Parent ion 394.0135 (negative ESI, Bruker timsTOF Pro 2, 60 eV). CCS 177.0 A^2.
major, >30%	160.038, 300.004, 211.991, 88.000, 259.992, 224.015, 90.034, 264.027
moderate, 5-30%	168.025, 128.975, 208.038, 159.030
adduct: [M-H]-
formula: C15H13ClF3NO4S
smiles: c1ccc(C(F)(F)F)c(NS(=O)(=O)c2cc(OC)c(Cl)cc2OC)c1
